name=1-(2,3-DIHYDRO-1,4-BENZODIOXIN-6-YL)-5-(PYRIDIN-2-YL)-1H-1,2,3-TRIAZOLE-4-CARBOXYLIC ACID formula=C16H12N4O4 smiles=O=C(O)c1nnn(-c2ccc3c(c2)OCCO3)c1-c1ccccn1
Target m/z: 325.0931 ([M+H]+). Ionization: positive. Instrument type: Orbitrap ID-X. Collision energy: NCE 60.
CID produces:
Ion m/z	Abund	assignment
65.0385	10	C5H5+
79.0177	23	C5H3O+
92.0494	9
107.0127	33	C6H3O2+
110.0600	30
119.0602	28
142.0651	31
147.0664	13	C7H7N4+
150.0548	11
163.0502	15
169.0760	91
170.0600	26
181.0761	10
197.0709	100
239.0815	11
281.1034	18	C15H13N4O2+
